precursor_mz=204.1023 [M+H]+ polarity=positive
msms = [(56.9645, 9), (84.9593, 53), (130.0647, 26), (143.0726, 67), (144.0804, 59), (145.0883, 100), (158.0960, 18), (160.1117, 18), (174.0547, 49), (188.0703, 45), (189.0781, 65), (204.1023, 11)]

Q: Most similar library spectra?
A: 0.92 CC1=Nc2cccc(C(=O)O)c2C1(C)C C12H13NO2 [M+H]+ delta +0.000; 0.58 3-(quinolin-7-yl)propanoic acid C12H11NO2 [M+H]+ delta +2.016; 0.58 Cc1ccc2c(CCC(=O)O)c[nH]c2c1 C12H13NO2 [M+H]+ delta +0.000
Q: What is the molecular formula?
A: C12H13NO2
Q: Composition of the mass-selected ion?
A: C12H14NO2+
Q: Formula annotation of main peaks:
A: 189.0781 C11H11NO2+; 174.0547 C10H8NO2+; 145.0883 C10H11N+; 144.0804 C10H10N+; 143.0726 C10H9N+
Q: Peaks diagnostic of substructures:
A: 130.0647 = indolylmethyl (quinolinium)
Q: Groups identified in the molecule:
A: carboxylic acid; benzene ring; indole
Q: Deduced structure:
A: CCc1cccc2c(CC(=O)O)c[nH]c12
Q: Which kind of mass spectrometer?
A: Orbitrap ID-X
Q: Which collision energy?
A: 45% (normalized)
